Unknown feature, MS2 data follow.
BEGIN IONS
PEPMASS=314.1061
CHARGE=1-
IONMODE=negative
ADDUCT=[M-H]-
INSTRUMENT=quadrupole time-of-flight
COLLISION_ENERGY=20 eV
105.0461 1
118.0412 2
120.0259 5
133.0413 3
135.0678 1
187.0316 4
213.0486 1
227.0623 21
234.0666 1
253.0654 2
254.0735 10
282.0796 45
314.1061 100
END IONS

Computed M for [M-H]-: 314.1061 + 1.0073 = 315.1134
With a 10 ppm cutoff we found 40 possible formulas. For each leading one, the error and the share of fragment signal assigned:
C7H16ClF2N9O -0.2 ppm, 89%
C9H22ClN5O3S +0.6 ppm, 89%
C15H14FN5O2 +0.7 ppm, 99%
C18H13N5O +4.3 ppm, 90%
C15H14FN5O2 explains m/z 120.0259 as C7H3FN-, a fragment for which C18H13N5O has no subformula.
Fragments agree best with C15H14FN5O2, which has 11 rings plus double bonds and a +0.7 ppm error.
Interpretation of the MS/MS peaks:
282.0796 C14H9FN5O-, loss of methanol (CH4O)
227.0623 C13H8FN2O-, loss of C2H5N3O
187.0316 C10H4FN2O-, loss of C5H9N3O
120.0259 C7H3FN-, loss of C8H10N4O2
Substructures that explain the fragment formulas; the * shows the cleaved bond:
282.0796 *C1CN(C(=O)c2ccc(F)c(C#N)c2)CC1c1c[nH]nn1
187.0316 *CN(C*)C(=O)c1ccc(F)c(C#N)c1
120.0259 *c1ccc(F)c(C#N)c1
This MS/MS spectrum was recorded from COC1CN(C(=O)c2ccc(F)c(C#N)c2)CC1c1c[nH]nn1, which has the formula C15H14FN5O2.
